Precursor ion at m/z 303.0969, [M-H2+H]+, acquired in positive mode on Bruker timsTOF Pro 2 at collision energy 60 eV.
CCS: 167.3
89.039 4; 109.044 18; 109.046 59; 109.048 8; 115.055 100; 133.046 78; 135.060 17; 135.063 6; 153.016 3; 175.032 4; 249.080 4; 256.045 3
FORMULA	C16H17FN2OS
PRECURSOR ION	C16H16FN2OS+
FRAGMENTS	135.060 C9H8F+, 133.046 C9H6F+, 115.055 C9H7+
SMILES	CC(C)c1csc(NC(=O)C2(c3ccc(F)cc3)CC2)n1
